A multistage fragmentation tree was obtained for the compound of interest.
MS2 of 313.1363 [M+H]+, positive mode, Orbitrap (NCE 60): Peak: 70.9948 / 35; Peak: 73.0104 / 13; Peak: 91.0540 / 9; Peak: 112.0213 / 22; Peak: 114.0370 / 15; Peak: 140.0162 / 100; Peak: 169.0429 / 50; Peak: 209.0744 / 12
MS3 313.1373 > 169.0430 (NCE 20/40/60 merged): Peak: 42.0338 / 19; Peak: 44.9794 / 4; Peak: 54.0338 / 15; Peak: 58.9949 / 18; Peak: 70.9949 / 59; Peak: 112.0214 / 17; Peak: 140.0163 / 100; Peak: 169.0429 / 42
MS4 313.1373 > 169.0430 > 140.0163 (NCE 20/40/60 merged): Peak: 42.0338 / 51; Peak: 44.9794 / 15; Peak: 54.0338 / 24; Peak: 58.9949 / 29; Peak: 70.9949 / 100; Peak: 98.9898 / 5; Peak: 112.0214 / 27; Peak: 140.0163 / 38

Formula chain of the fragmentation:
C18H21N2OS+ -(C11H12)-> C7H9N2OS+ -(CH3N)-> C6H6NOS+
FORMULA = C18H20N2OS
SMILES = Cc1nc(C)c(C(=O)N2CC3(CC(c4ccccc4)C3)C2)s1
